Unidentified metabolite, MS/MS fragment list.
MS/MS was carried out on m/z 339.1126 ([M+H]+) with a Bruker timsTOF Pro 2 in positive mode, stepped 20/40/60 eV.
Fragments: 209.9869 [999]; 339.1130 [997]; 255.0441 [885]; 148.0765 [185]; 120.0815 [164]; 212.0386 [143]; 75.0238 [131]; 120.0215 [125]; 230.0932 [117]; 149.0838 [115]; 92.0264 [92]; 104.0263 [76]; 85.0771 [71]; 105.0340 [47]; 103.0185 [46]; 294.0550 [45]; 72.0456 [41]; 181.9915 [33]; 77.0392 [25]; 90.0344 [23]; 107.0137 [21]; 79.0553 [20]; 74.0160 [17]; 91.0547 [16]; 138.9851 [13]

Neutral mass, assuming [M+H]+: 339.1126 - 1.0073 = 338.1053 Da.
Exam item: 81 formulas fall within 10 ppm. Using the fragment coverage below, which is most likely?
C13H16FN6O2P -0.9 ppm, 100%
C14H18N4O4S +1.3 ppm, 100%
C14H16ClFN6O -1.5 ppm, 100%
C11H19FN4O5S -2.1 ppm, 100%
C11H16F2N4O6 +4.5 ppm, 100%
Coverage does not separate C14H18N4O4S from C11H16F2N4O6; the formula is C14H18N4O4S (+1.3 ppm, RDBE 8).
Fragment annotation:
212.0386 C9H10NO3S+, loss of C5H9N3O
148.0765 C9H10NO+, loss of C5H9N3O3S
120.0815 C8H10N+, loss of C6H9N3O4S
120.0215 C2H6N3OS+, loss of C12H13NO3
75.0238 C6H3+, loss of C8H16N4O4S
Parts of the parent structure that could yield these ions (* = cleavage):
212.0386 *S(=O)(=O)c1ccc(C(=O)N(C)C)cc1
148.0765 *c1ccc(C(=O)N(C)C)cc1
75.0238 *c1ccc(*)cc1
Spectrum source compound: c1(CCC)nnc(NS(=O)(=O)c2ccc(C(=O)N(C)C)cc2)o1, C14H18N4O4S.
